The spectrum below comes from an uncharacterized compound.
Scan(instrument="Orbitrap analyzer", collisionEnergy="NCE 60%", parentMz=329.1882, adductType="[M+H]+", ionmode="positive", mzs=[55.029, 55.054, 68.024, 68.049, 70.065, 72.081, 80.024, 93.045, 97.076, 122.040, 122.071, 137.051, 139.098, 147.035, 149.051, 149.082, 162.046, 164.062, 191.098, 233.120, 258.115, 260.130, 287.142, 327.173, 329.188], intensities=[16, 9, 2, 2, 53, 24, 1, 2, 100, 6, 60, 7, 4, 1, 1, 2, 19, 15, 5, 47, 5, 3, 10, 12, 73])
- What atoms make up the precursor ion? C17H22FN6+
- Neutral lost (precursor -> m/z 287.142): C3H6
- Can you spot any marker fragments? 70.065 = pyrrolinium (proline/pyrrolidine immonium)
- Predicted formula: C17H21FN6
- rdbe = 10
- Molecular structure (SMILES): N1(c2nc(Nc3ccc(F)cc3)nc(N3CCCC3)n2)CCCC1
